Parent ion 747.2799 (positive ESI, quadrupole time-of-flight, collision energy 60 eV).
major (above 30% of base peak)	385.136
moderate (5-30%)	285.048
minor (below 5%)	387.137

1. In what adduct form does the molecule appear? [2M+Na]+
2. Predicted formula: C19H23FN2O2S
